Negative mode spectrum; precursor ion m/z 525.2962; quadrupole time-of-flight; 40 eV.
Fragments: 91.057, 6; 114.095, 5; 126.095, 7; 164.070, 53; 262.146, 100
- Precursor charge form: [2M-H]-
- what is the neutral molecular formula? C15H21NO3
- What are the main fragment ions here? 262.146 C15H20NO3-; 164.070 C9H10NO2-; 91.057 C7H7-
- Translate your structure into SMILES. CC(C)CCC(=O)NC(Cc1ccccc1)C(=O)O
- Which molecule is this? 2-(4-methylpentanamido)-3-phenylpropanoic acid
